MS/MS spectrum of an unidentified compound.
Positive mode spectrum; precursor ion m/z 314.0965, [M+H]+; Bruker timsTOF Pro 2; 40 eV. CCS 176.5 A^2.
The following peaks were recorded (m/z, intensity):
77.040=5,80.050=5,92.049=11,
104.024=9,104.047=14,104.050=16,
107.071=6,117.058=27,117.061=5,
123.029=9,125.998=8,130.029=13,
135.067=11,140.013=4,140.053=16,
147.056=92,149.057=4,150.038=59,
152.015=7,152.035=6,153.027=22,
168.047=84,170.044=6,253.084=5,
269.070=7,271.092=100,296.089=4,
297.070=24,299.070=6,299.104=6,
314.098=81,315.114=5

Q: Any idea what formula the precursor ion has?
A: C16H16N3O2S+
Q: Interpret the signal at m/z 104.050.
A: C7H6N+
Q: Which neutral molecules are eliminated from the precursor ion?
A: H3N (ammonia) to 297.070, CHNO (isocyanic acid) to 271.092
Q: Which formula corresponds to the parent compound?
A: C16H15N3O2S
Q: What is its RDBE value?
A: 11
Q: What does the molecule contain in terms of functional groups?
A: amide; benzene ring; thiophene; pyrimidine
Q: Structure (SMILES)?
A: c1(-c2nc3scc(C(C)C)c3c(=O)[nH]2)cccc(C(N)=O)c1
